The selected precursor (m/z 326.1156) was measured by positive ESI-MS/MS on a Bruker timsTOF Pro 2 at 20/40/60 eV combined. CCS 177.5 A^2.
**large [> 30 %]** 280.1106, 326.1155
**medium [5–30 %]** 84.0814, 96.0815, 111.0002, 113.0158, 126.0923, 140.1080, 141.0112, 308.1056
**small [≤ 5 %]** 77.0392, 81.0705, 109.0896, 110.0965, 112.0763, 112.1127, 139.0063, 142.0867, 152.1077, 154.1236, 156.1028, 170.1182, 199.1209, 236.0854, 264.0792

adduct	[M+H]+
neutral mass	325.1081
precursor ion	C16H21ClNO4+
fragments	280.1106 C15H19ClNO2+; 141.0112 C7H6ClO+; 140.1080 C8H14NO+; 126.0923 C7H12NO+; 111.0002 C6H4Cl+
neutral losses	CH2O2 (formic acid (or H2O + CO)) to 280.1106
diagnostic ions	84.0814 = tetrahydropyridinium (piperidine type), 77.0392 = phenyl
formula	C16H20ClNO4
rdbe	7
groups	carboxylic acid; amide; benzene ring; piperidine; aryl chloride
name	3-{1-[2-(4-chlorophenoxy)acetyl]piperidin-3-yl}propanoic acid
smiles	C1CC(CCC(=O)O)CN(C(=O)COc2ccc(Cl)cc2)C1
